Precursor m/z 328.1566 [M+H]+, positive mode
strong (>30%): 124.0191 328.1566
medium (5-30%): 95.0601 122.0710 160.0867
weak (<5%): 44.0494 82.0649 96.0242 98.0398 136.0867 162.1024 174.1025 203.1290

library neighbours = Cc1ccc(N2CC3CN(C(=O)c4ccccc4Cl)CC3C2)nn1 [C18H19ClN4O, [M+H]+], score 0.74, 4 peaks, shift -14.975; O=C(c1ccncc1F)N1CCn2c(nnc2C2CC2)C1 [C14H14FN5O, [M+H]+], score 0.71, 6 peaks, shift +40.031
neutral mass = 327.1495
formula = C17H18FN5O
smiles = Cc1cc(N2CC3CN(C(=O)c4ccncc4F)CC3C2)ncn1
instrument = Orbitrap ID-X
collision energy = stepped or merged NCE 20/60
